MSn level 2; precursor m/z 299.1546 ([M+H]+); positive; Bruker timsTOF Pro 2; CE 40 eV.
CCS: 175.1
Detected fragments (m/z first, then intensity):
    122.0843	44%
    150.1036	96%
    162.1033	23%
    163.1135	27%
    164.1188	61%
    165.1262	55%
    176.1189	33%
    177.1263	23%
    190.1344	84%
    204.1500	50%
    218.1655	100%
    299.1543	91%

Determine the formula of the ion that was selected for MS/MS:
C13H23N4O2S+
What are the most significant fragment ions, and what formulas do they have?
218.1655 C13H20N3+; 204.1500 C12H18N3+; 190.1344 C11H16N3+; 164.1188 C9H14N3+; 150.1036 C8H12N3+
Molecular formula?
C13H22N4O2S
SMILES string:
CCc1cc(N2CCC(CS(N)(=O)=O)CC2)nc(C)n1
Best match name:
[1-(6-ethyl-2-methylpyrimidin-4-yl)piperidin-4-yl]methanesulfonamide
